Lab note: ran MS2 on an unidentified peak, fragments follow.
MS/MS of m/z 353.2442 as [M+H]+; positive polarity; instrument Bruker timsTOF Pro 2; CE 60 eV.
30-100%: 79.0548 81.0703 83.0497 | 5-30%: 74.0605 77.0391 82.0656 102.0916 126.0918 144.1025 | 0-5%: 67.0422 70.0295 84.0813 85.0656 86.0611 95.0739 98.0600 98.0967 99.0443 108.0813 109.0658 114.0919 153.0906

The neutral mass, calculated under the [M+H]+ assumption, is 353.2442 - 1.0073 = 352.2369 Da.
Mass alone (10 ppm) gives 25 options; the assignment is C19H32N2O4, error +2.0 ppm, RDBE 5.
Interpreting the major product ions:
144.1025 C7H14NO2+, loss of C12H19NO2
126.0918 C7H12NO+, loss of C12H21NO3
102.0916 C5H12NO+, loss of C14H21NO3
83.0497 C5H7O+, loss of C14H26N2O3
82.0656 C5H8N+, loss of C14H25NO4
81.0703 C6H9+, loss of C13H24N2O4
79.0548 C6H7+, loss of C13H26N2O4
77.0391 C6H5+, loss of C13H28N2O4
74.0605 C3H8NO+, loss of C16H25NO3
Solution: N-(4-{2,6-dioxa-9-azaspiro[4.5]decane-9-carbonyl}cyclohexyl)-2,2-dimethylpropanamide (C19H32N2O4), SMILES CC(C)(C)C(=O)NC1CCC(C(=O)N2CCOC3(CCOC3)C2)CC1.
